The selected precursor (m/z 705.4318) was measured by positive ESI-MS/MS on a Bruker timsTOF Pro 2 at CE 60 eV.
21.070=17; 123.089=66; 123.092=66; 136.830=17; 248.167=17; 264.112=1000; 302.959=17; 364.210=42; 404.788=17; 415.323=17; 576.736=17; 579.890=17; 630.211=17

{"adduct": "[2M+Na]+", "formula": "C19H27N5O", "fragments": "364.210 C19H27N5NaO+; 264.112 C14H15N3NaO+; 123.092 C7H11N2+; 123.089 C5H12N2Na+", "smiles": "O=C(NCc1nccn1CCCc1ccccc1)NCC1CCCN1"}
